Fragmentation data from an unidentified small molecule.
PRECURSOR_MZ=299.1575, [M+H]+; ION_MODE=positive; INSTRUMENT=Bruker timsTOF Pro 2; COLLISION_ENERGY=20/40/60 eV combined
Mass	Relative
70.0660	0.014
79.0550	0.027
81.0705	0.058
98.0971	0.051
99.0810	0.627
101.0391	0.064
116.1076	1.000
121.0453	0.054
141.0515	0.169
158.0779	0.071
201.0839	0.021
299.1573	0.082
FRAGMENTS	158.0779 C8H10F2N+; 141.0515 C8H7F2+; 121.0453 C8H6F+; 116.1076 C6H14NO+; 101.0391 C8H5+; 99.0810 C6H11O+; 98.0971 C6H12N+; 81.0705 C6H9+
FORMULA	C15H20F2N2O2
SMILES	CC(NC(=O)NCCc1ccc(F)cc1F)C1CCCO1
